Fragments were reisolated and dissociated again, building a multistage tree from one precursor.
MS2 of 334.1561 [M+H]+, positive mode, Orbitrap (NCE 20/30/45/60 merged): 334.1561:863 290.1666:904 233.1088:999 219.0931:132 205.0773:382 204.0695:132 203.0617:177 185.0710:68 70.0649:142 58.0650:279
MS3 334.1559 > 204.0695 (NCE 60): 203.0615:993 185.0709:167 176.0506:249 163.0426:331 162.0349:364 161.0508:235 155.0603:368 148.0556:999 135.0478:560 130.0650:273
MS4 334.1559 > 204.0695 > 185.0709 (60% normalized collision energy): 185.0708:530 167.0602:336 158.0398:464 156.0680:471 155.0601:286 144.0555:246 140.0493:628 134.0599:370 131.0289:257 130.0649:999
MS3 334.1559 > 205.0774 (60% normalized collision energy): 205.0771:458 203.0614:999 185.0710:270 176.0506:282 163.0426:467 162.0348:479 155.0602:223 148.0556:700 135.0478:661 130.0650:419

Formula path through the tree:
C17H21FN3O3+ -(C6H12NO2)-> C11H9FN2O+ -(F)-> C11H9N2O+
C17H21FN3O3+ -(C6H11NO2)-> C11H10FN2O+
- Formula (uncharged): C17H20FN3O3
- Into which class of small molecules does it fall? Organoheterocyclic compounds > Quinolines and derivatives > Quinoline carboxylic acids
- Write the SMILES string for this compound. CCn1cc(C(=O)O)c(=O)c2cc(F)c(N3CCN(C)CC3)cc21
- Name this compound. Pefloxacin
